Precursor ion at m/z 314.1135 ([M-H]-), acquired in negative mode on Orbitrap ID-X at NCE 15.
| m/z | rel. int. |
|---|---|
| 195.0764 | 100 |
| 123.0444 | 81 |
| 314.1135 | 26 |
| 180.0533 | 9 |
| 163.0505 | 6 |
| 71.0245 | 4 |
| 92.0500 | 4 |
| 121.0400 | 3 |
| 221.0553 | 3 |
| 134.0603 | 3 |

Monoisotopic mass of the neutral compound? 315.1219. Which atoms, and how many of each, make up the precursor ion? C16H16N3O4-. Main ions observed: 195.0764 C9H11N2O3-, 180.0533 C8H8N2O3-, 163.0505 C8H7N2O2-, 123.0444 C7H7O2-, 71.0245 C2H3N2O-. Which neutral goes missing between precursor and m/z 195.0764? C7H5NO. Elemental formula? C16H17N3O4. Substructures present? amide, methoxy, urea, benzene ring. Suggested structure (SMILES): COc1ccccc1OCC(=O)NNC(=O)Nc1ccccc1. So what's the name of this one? 2-[(2-methoxyphenoxy)acetyl]-N-phenylhydrazinecarboxamide.
